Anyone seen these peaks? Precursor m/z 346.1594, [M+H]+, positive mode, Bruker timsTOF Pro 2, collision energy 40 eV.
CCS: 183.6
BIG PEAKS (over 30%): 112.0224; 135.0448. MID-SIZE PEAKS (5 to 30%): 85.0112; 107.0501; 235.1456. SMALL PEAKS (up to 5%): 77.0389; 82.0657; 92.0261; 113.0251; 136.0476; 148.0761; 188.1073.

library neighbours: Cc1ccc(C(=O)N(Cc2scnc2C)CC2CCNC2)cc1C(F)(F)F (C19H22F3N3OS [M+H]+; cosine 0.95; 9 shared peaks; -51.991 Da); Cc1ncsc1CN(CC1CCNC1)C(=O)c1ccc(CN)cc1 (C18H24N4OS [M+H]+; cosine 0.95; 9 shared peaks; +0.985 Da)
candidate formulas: C9H25FN7O2PS (+2.6 ppm), C18H23N3O2S (+3.0 ppm), C13H24ClN7S (+5.4 ppm); 58 CHNOPSFCl formulas within 10 ppm
formula: C18H23N3O2S
smiles: COc1cccc(C(=O)N(Cc2scnc2C)CC2CCNC2)c1
